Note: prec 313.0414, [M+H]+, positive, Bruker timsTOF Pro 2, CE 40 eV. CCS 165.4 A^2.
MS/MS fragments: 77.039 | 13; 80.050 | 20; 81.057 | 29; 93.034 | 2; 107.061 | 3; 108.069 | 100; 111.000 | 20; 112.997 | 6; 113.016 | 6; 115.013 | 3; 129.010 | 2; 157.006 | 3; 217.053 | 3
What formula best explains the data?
C13H13ClN2O3S
In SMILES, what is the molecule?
COc1ccc(Cl)cc1S(=O)(=O)Nc1cccc(C)n1
